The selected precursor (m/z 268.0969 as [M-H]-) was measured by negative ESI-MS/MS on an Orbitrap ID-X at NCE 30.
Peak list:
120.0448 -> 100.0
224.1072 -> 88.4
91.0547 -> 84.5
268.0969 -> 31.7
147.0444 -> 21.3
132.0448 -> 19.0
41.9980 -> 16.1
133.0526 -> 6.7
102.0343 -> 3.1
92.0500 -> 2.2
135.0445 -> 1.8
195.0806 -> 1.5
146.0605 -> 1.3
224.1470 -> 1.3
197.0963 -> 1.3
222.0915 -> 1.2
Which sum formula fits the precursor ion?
C16H14NO3-
Candidate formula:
C16H15NO3
Predicted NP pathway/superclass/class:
Amino acids and Peptides / Small peptides / Dipeptides
Proposed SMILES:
O=C(NC(Cc1ccccc1)C(=O)O)c1ccccc1
Name:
N-Benzoyl-l-phenylalanine
